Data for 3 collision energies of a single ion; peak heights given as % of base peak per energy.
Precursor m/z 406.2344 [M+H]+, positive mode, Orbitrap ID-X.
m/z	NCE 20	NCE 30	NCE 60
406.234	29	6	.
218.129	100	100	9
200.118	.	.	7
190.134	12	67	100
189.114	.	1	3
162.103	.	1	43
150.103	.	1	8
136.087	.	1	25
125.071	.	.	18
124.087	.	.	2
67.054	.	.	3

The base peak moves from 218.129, C12H16N3O+, at the lowest energy to 190.134, C11H16N3+, at the highest.
- For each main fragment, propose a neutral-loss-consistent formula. 218.129 C12H16N3O+; 190.134 C11H16N3+; 162.103 C9H12N3+; 136.087 C7H10N3+; 125.071 C6H9N2O+
- Empirical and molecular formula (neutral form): C22H27N7O
- Structure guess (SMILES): Cc1cc(C)nc(N2CCCC(C(=O)Nc3n[nH]c(CCc4ccccc4)n3)C2)n1
